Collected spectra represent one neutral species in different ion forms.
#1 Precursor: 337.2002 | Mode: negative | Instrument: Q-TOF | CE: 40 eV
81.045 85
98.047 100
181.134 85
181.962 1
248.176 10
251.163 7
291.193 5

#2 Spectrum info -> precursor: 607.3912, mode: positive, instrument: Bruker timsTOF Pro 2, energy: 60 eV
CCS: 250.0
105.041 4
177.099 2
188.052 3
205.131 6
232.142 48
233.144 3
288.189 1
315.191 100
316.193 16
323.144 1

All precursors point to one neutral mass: 292.2020 from 337.2002 as [M+HCOO]-; 292.2010 from 607.3912 as [2M+Na]+.
{"formula": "C14H24N6O", "fragments": "from the [2M+Na]+ precursor, 315.191 C14H24N6NaO+, 205.131 C10H18N2NaO+", "smiles": "CCC1(CNC(=O)NCc2nnnn2C2CC2)CCCC1"}
